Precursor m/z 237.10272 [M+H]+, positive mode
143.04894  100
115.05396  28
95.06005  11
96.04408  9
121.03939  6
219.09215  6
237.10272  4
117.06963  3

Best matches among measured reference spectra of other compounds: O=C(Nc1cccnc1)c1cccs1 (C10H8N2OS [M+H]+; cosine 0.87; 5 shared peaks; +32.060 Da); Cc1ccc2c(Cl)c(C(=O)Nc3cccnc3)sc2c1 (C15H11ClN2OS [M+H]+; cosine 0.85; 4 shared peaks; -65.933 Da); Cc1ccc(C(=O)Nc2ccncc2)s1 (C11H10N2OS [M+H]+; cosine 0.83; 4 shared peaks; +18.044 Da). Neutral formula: C15H12N2O. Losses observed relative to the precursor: H2O (water) to 219.09215. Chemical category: Imidazopyridines / Imidazopyridinones. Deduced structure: O=C1N=C2C=CC=CN2C12Cc1ccccc1C2. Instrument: Orbitrap ID-X. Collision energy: NCE 45.
